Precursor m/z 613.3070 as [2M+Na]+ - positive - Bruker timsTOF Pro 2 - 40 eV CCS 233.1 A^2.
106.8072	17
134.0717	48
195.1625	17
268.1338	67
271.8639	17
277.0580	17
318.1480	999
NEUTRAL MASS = 295.1584
FORMULA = C16H22FNO3
FRAGMENTS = 318.1480 C16H22FNNaO3+, 134.0717 C9H10O+
GROUPS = amide, methoxy, benzene ring, aryl fluoride
SMILES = c1(C(C)(OC)C(=O)NC2CCCC2OC)ccccc1F
